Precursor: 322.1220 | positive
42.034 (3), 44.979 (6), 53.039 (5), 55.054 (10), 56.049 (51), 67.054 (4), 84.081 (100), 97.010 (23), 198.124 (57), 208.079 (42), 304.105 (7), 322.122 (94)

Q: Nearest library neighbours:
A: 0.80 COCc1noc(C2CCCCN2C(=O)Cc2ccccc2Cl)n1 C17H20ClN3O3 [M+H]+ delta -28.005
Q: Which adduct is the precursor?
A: [M+H]+
Q: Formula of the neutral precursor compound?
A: C15H19N3O3S
Q: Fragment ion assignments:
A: 208.079 C11H14NOS+; 198.124 C9H16N3O2+; 97.010 C5H5S+; 84.081 C5H10N+; 67.054 C5H7+; 56.049 C3H6N+; 55.054 C4H7+; 53.039 C4H5+
Q: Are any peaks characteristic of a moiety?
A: 84.081 = tetrahydropyridinium (piperidine type)
Q: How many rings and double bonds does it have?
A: 8
Q: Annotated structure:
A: C1C(OCc2nc(C)no2)CCCN1C(=O)Cc1ccsc1
Q: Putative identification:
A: 1-{3-[(3-methyl-1,2,4-oxadiazol-5-yl)methoxy]piperidino}-2-(3-thienyl)-1-ethanone
Q: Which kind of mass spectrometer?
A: Orbitrap ID-X, MSn scans merged into one pseudo-MS2
Q: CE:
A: NCE 20/30/40/60 merged
